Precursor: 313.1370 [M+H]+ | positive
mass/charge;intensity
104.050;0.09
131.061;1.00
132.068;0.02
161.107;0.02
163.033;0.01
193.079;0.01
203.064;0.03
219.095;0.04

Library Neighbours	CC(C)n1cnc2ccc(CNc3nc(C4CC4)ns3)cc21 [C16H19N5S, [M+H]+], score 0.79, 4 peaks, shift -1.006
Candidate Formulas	C12H19F3N2O4 (+0.1 ppm), C18H20N2OS (+0.3 ppm), C10H22ClFN6S (-0.6 ppm), C13H23F2O4P (-1.5 ppm); 17 CHNOPSFCl formulas within 5 ppm
Formula	C18H20N2OS
Smiles	c12ccccc1nc(CSCCCOc1cccc(C)c1)[nH]2
Instrument	Orbitrap ID-X
Collision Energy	60% (normalized)
